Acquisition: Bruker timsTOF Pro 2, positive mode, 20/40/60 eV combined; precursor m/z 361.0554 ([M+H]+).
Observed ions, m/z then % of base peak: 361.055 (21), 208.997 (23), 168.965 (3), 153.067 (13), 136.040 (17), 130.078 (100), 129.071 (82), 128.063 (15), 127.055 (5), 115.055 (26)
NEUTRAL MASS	360.0473
PRECURSOR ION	C17H18BrN2O2+
FRAGMENTS	208.997 C10H10Br+, 153.067 C7H9N2O2+, 136.040 C7H6NO2+, 130.078 C10H10+, 129.071 C10H9+, 128.063 C10H8+, 127.055 C10H7+, 115.055 C9H7+
FORMULA	C17H17BrN2O2
RDBE	10
GROUPS	amide; benzene ring; aryl bromide
SMILES	O=C(NC1CC(c2ccc(Br)cc2)C1)c1coc(C2CC2)n1
